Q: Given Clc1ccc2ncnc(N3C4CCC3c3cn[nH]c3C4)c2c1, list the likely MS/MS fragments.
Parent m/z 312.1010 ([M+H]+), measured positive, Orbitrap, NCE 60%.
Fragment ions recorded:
[79.0540, 14]
[106.0649, 35]
[118.0523, 11]
[131.0602, 4]
[132.0681, 4]
[133.0759, 91]
[163.0058, 7]
[180.0323, 100]
